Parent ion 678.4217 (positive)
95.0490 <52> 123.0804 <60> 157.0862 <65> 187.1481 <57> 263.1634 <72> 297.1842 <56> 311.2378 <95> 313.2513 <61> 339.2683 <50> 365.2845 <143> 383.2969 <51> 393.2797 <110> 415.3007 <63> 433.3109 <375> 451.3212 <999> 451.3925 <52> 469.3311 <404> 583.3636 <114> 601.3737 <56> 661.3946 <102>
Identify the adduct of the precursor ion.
[M+NH4]+
Best-fit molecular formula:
C37H56O10
Peak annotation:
661.3946 C37H57O10+; 583.3636 C35H51O7+; 469.3311 C30H45O4+; 451.3212 C30H43O3+; 433.3109 C30H41O2+; 393.2797 C27H37O2+; 365.2845 C26H37O+; 311.2378 C22H31O+
Can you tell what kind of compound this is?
Lipids and lipid-like molecules > Steroids and steroid derivatives > Cycloartanols and derivatives
In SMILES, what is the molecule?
C1CC2C(C)(C)C(OC3OCC(O)C(O)C3O)CCC23CC32CC(OC(C)=O)C3(C)C4C(C)CC5(OCC6(C)OC65)OC4CC3(C)C12
MS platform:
Orbitrap ID-X
CE:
NCE 15
